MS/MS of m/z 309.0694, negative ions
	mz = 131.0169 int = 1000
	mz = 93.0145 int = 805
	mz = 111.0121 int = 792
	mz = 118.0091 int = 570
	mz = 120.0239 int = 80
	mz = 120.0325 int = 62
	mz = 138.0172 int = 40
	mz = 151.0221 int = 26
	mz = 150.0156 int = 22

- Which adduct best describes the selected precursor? [M-H]-
- Neutral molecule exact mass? 310.0765
- Identify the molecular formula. C14H12F2N2O4
- Give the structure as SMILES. COC(=O)C(NC(=O)c1cc(C)no1)c1cc(F)ccc1F
- MS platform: Bruker timsTOF Pro 2
- Collision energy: 60 eV
- Collision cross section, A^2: 171.4
